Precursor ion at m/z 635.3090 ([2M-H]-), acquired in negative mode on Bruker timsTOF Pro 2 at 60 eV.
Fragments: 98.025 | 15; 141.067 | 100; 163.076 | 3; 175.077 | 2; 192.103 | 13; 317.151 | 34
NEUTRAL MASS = 318.1580
FORMULA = C17H22N2O4
PRECURSOR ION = C34H43N4O8-
FRAGMENTS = 317.151 C17H21N2O4-; 192.103 C11H14NO2-; 163.076 C10H11O2-; 141.067 C6H9N2O2-; 98.025 C4H4NO2-
SMILES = Cc1cccc(CC(CNC(=O)C2CC(=O)N(C)C2)C(=O)O)c1
NAME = 3-[(1-methyl-5-oxopyrrolidin-3-yl)formamido]-2-[(3-methylphenyl)methyl]propanoic acid
